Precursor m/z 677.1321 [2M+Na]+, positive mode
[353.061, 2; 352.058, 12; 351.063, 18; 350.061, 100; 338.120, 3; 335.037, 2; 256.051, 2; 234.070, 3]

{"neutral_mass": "327.0711", "formula": "C13H17N3O3S2", "instrument": "Bruker timsTOF Pro 2", "collision_energy": "stepped 20/40/60 eV", "ccs": "238.8"}
